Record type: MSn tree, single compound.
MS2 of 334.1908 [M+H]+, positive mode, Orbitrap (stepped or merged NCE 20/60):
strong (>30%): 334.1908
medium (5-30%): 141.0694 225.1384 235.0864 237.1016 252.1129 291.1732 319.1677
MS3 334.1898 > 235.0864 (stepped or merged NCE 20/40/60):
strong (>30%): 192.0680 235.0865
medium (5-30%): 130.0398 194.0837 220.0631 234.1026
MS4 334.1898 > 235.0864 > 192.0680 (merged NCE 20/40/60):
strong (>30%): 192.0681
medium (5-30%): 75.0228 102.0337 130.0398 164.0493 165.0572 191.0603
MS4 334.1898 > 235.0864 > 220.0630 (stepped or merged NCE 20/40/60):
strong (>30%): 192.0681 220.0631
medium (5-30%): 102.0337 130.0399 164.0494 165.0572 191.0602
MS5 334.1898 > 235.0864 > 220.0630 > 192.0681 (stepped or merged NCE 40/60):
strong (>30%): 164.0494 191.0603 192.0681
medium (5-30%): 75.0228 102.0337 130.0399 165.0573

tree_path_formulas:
C21H24N3O+ -(C6H13N)-> C15H11N2O+ -(C2H3O)-> C13H8N2+
C21H24N3O+ -(C6H13N)-> C15H11N2O+ -(CH3)-> C14H8N2O+ -(CO)-> C13H8N2+
{"formula": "C21H23N3O", "smiles": "COc1ccc(-c2nc(N3CCCC(C)C3)c3ccccc3n2)cc1"}
